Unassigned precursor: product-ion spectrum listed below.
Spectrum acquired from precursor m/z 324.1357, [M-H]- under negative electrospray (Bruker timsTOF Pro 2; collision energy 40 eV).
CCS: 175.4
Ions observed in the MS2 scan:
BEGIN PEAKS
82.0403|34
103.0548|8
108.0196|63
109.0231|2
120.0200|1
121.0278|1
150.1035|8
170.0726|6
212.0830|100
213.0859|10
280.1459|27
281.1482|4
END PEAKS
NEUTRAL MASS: 325.1426
PRECURSOR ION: C18H18N3O3-
FORMULA: C18H19N3O3
RDBE: 11
GROUPS: lactone; amide; benzene ring; pyrazole
SMILES: O=C1OC(C(=O)Nc2ccnn2C2CCCC2)Cc2ccccc21
